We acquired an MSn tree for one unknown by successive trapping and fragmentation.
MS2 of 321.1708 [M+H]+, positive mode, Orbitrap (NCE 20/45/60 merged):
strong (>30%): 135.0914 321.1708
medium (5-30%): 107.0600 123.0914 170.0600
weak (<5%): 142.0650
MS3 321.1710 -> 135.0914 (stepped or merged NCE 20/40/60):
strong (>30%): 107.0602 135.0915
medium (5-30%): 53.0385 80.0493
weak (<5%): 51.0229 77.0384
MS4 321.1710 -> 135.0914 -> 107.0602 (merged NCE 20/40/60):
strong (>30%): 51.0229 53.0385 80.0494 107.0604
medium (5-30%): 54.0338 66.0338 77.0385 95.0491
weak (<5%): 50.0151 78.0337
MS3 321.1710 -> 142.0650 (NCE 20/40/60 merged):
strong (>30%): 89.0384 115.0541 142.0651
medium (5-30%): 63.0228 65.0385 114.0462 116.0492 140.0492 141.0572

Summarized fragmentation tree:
C19H21N4O+ -(C11H10N2O)-> C8H11N2+ -(C2H4)-> C6H7N2+
C19H21N4O+ -(C9H13N3O)-> C10H8N+
FORMULA: C19H20N4O
SMILES: C(=O)(NCc1cnn2c1CCCC2)c1ccc(-n2cccc2)cc1
